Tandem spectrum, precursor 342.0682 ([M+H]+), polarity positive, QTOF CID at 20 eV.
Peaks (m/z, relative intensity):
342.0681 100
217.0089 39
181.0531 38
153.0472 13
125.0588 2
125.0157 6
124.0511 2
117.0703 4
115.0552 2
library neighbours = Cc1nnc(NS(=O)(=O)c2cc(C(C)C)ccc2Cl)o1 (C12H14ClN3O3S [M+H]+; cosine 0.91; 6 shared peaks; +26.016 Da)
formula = C14H16ClN3O3S
precursor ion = C14H17ClN3O3S+
diagnostic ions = 125.0157 = chlorobenzyl
groups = sulfonamide, benzene ring, aryl chloride
name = 2-chloro-N-(5-cyclopropyl-1,3,4-oxadiazol-2-yl)-5-propylbenzene-1-sulfonamide
smiles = CCCc1ccc(Cl)c(S(=O)(=O)Nc2nnc(C3CC3)o2)c1
